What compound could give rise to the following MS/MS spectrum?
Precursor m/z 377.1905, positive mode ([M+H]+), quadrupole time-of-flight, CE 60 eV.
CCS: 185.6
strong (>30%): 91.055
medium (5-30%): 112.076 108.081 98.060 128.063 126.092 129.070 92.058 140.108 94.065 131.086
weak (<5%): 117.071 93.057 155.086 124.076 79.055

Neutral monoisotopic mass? 376.1821
List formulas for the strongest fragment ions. 140.108 C8H14NO+, 129.070 C10H9+, 128.063 C10H8+, 126.092 C7H12NO+, 112.076 C6H10NO+, 108.081 C7H10N+, 98.060 C5H8NO+, 91.055 C7H7+
Is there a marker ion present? 91.055 = benzyl/tropylium
Deduce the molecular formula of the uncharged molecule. C20H28N2O3S
Translate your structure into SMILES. N=S1(=O)CCC2(CC1)CN(C(=O)CC1CC(c3ccccc3)C1)CCO2
